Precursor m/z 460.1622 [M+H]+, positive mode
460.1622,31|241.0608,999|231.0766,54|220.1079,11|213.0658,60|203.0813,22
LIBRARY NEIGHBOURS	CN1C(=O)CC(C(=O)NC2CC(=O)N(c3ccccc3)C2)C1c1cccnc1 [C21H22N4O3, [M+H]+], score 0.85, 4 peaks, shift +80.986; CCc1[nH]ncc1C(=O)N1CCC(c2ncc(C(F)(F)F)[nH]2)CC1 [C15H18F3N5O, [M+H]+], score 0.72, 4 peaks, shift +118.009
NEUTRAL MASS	459.1543
CANDIDATE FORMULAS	C24H21N5O5 (+1.4 ppm), C16H22F5N5O5 (+1.8 ppm), C17H24ClF2N9S (+3.8 ppm); 123 CHNOPSFCl formulas within 5 ppm
FORMULA	C24H21N5O5
GROUPS	amide; imide; urea; benzene ring; indole
SMILES	CC1(c2cccc(CNC(=O)CN3C(=O)Cn4c(cc5ccccc54)C3=O)c2)NC(=O)NC1=O
INSTRUMENT	Orbitrap ID-X
COLLISION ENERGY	NCE 15%
